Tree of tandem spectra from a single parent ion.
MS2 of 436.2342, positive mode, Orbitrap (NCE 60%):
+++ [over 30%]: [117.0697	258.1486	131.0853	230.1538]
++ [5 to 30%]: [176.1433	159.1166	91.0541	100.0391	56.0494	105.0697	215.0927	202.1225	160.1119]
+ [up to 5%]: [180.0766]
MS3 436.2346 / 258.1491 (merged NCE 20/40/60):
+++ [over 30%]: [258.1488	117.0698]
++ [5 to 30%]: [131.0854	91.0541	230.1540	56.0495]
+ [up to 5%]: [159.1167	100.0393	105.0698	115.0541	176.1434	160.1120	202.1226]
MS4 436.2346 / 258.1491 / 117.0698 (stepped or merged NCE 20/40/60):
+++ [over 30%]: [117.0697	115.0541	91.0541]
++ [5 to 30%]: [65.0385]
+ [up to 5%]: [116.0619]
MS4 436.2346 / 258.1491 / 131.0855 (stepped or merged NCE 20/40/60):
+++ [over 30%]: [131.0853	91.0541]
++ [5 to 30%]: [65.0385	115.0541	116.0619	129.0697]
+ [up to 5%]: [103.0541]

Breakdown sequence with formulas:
C24H30N5O3+, minus C8H10N4O gives C16H20NO2+, minus C7H11NO2 gives C9H9+
C24H30N5O3+, minus C8H10N4O gives C16H20NO2+, minus C6H9NO2 gives C10H11+
Q: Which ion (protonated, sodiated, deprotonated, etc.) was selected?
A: [M+H]+
Q: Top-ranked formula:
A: C24H29N5O3
Q: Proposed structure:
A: Cn1c(=O)n(C)c2nc(NC(=O)CCC(=O)N3CCC(C)(c4ccccc4)CC3)ccc21
